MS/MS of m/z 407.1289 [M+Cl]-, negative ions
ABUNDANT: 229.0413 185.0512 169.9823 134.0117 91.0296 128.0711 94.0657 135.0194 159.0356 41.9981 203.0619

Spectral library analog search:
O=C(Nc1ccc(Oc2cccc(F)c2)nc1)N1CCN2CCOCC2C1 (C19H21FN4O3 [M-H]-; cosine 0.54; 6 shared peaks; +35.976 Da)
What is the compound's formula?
C19H21FN4O3
Proposed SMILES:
O=C(Nc1ccc(Oc2ccc(F)cc2)nc1)N1CCN2CCOCC2C1
Instrument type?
Orbitrap ID-X
Collision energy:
NCE 60%
